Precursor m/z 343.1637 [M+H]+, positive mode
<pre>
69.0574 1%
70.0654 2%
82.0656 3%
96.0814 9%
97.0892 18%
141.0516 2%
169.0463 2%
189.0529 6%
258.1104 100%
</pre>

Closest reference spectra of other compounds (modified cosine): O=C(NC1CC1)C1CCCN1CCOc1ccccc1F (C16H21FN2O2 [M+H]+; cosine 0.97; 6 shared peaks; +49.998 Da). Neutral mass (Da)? 342.1555. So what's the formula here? C17H21F3N2O2. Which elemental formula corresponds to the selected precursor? C17H22F3N2O2+. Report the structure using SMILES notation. O=C(NC1CC1)C1CCCN1CCOc1ccc(C(F)(F)F)cc1. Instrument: Bruker timsTOF Pro 2. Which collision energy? 40 eV. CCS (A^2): 179.8.
